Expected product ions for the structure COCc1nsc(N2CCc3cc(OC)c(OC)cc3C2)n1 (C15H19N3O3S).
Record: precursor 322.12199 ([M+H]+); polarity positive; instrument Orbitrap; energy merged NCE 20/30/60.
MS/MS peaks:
148.07525:5 164.08278:5 176.07027:52 177.07790:3 190.08593:31 191.09386:100 192.10174:30 250.07702:26 262.10078:4 290.09589:10 308.10655:5 322.12210:63
